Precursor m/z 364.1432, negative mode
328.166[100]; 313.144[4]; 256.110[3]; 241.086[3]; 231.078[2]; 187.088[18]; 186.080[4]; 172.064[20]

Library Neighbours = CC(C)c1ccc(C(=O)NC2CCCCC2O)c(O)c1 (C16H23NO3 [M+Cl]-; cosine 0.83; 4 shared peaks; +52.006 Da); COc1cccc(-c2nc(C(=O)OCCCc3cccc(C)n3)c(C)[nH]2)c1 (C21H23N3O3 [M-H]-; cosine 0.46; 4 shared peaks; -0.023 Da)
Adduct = [M+Cl]-
Candidate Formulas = C18H23N3O3 (-0.4 ppm), C10H25ClFN7O2 (-1.3 ppm), C13H24ClN7O (+2.2 ppm), C12H24N7O2P (+2.7 ppm), C15H24FN3O4 (-3.9 ppm); 17 CHNOPSFCl formulas within 5 ppm
Formula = C18H23N3O3
Precursor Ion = C18H23ClN3O3-
Fragments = 328.166 C18H22N3O3-, 313.144 C17H19N3O3-, 187.088 C11H11N2O-
Neutral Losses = ClH (hydrogen chloride) to 328.166
Smiles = COc1cccc(-c2nc(C(=O)N3CCOCC3(C)C)c(C)[nH]2)c1
Instrument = Orbitrap ID-X
Collision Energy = stepped or merged NCE 15/20/60
